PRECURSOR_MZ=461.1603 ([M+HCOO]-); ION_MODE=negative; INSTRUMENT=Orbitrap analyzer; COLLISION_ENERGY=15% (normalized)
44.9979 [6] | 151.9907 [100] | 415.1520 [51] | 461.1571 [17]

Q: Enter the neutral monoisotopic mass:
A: 416.1615
Q: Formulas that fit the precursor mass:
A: C24H26F2O2S (-0.1 ppm), C13H27Cl2FN8O2 (+0.7 ppm), C21H25ClN4O3 (+1.4 ppm), C13H23F3N6O6 (-2.5 ppm), C13H29ClN6O5S (+3.0 ppm); 78 CHNOPSFCl formulas within 5 ppm
Q: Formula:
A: C21H25ClN4O3
Q: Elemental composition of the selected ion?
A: C22H26ClN4O5-
Q: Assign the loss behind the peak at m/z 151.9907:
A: C15H23N3O4
Q: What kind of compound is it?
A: Benzenoids / Phenol ethers
Q: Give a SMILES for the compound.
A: CC1(C)C(NC(=O)c2cnn(CCO)c2)C(C)(C)C1Oc1ccc(C#N)c(Cl)c1
Q: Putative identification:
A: Androgen receptor antagonist 1
